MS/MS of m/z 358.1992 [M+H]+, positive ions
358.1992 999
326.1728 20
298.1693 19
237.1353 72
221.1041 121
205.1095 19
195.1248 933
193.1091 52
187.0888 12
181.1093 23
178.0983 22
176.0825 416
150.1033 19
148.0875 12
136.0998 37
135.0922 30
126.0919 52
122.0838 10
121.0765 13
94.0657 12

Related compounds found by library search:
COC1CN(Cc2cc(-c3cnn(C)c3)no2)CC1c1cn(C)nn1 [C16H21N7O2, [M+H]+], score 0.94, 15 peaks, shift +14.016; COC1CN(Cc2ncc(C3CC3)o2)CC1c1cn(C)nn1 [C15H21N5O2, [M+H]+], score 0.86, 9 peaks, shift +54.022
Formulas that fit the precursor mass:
C11H29Cl2N9 (-1.0 ppm), C17H23N7O2 (+1.7 ppm), C15H33FNO3PS (+4.6 ppm), C10H28N7O5P (+8.3 ppm); 43 CHNOPSFCl formulas within 10 ppm
What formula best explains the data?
C17H23N7O2
Annotate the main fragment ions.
195.1248 C9H15N4O+; 193.1091 C9H13N4O+; 176.0825 C9H10N3O+; 136.0998 C8H12N2+; 135.0922 C8H11N2+
m/z 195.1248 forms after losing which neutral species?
C8H9N3O
Structure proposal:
COC1CN(Cc2cc(-c3cnn(C)c3C)no2)CC1c1cn(C)nn1
Instrument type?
Bruker timsTOF Pro 2
CE:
20 eV
CCS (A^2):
194.0
